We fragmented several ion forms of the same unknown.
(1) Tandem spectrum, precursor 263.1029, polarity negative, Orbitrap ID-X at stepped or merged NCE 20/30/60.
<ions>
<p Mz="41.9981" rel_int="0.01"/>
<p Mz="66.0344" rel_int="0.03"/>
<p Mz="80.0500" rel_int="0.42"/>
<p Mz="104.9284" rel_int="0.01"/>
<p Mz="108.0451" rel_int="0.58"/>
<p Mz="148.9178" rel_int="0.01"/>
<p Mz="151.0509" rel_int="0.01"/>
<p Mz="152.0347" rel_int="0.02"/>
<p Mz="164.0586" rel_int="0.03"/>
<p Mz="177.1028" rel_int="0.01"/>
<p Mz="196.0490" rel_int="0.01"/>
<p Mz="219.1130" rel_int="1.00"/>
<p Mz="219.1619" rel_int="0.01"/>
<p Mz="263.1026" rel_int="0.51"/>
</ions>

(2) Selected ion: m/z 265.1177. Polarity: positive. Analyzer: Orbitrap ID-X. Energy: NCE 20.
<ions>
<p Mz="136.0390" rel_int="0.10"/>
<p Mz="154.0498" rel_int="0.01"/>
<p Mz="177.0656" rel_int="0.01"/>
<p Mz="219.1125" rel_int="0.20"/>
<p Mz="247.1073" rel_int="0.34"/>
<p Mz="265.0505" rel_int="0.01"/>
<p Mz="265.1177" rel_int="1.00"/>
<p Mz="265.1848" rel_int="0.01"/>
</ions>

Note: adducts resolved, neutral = 264.1102 from 263.1029 as [M-H]-, 264.1104 from 265.1177 as [M+H]+.
Question: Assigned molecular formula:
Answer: C13H16N2O4
Question: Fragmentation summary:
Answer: from the [M+H]+ precursor, 247.1073 C13H15N2O3+, 219.1125 C12H15N2O2+, 136.0390 C7H6NO2+
Question: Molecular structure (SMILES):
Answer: C1CCC(C(=O)O)CN1C(=O)c1ccn(C)c(=O)c1
